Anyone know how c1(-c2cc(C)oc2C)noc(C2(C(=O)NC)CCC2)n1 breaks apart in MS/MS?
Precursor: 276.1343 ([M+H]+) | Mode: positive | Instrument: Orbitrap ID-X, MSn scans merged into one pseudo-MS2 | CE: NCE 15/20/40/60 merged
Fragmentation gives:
over 30%	112.0756	58.0287	158.0812
5 to 30%	140.0706	84.0806	96.0806	53.0385	55.0541
